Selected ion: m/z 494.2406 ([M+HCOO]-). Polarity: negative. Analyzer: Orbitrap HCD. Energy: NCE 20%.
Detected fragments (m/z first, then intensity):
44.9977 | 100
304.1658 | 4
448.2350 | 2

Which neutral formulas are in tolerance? C25H31N5O3 (-0.7 ppm), C17H33ClFN9O2 (-1.3 ppm), C19H32N9O2P (+1.6 ppm), C19H37Cl2N7O (-2.8 ppm); 48 CHNOPSFCl formulas within 5 ppm. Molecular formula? C25H31N5O3. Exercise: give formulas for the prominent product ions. 304.1658 C16H22N3O3-. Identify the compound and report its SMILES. O(Cc1cn2cc(C)ccc2n1)c1ccccc1C(=O)NCCCN1CCCC(C(N)=O)C1.
